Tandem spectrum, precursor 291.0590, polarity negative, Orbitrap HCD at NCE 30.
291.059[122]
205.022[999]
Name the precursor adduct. [M-H]-
Based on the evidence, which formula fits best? C11H11F3N2O4
Based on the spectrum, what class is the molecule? Trifluoromethylbenzenes
Structure, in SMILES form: CC(C)(O)C(=O)Nc1ccc([N+](=O)[O-])c(C(F)(F)F)c1
Common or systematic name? Hydroxyflutamide
